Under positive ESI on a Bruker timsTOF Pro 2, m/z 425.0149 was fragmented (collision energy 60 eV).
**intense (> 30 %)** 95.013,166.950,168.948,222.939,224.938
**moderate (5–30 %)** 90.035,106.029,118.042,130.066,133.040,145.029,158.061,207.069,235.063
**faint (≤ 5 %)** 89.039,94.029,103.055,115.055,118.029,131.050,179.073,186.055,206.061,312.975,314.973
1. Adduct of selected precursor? [M+H]+
2. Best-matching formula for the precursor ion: C20H14BrN2O4+
3. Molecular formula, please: C20H13BrN2O4
4. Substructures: amide; benzene ring; furan; aryl bromide
5. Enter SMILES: C(=O)(Nc1cccc(NC(=O)c2ccco2)c1)c1cc2cccc(Br)c2o1
